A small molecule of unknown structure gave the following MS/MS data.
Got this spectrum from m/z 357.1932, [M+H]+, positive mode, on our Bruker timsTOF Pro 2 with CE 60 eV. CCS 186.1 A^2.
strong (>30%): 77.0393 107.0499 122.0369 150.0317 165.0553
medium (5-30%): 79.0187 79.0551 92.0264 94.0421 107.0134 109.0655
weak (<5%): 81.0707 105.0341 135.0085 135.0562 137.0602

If [M+H]+ is correct, the neutral compound is 357.1932 - 1.0073 = 356.1859 Da.
With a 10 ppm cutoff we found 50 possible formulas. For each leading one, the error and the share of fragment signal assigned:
C16H25FN4O4 -0.2 ppm, 100%
C12H24N10OS +1.1 ppm, 100%
C17H29N2O4P -1.6 ppm, 100%
C19H24N4O3 +3.0 ppm, 100%
Peak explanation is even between C19H24N4O3 and C16H25FN4O4. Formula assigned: C19H24N4O3 (+3.0 ppm, RDBE 10).
Proposed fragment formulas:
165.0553 C9H9O3+, loss of C10H16N4
109.0655 C7H9O+, loss of C12H16N4O2
107.0499 C7H7O+, loss of C12H18N4O2
79.0187 C5H3O+, loss of C14H22N4O2
77.0393 C6H5+, loss of C13H20N4O3; phenyl
It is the C19H24N4O3 compound drawn as COc1ccc(OC)c(C(=O)N2CCCC(c3nnc4n3CCC4)C2)c1.
